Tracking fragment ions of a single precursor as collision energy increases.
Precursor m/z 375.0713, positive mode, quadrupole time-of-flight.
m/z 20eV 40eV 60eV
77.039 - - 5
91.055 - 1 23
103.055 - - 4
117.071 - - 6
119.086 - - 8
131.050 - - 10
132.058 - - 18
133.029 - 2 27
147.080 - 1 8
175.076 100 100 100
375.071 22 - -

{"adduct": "[M+H]+", "fragments": "175.076 C11H11O2+; 133.029 C8H5O2+; 132.058 C9H8O+; 91.055 C7H7+", "formula": "C18H19BrN2O2", "smiles": "c1cc(C(C)NC(=O)c2ccc3c(c2)C(C)(C)CO3)ncc1Br"}
